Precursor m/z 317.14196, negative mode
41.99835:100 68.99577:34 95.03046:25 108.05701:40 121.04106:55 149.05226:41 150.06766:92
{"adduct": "[M-H]-", "neutral_mass": "318.1492", "candidate_formulas": "C16H19FN4O2 (+0.1 ppm), C12H24F2O7 (+0.7 ppm), C13H23ClF4N2 (+2.0 ppm), C19H18N4O (+3.7 ppm), C11H19F5N4O (+4.2 ppm); 19 CHNOPSFCl formulas within 5 ppm", "formula": "C16H19FN4O2", "precursor_ion": "C16H18FN4O2-", "diagnostic_ions": "41.99835 = cyanate", "rdbe": "9", "smiles": "c1nn(-c2ccccc2F)cc1NC(=O)NC1CCC(O)CC1", "instrument": "Orbitrap ID-X", "collision_energy": "NCE 60"}
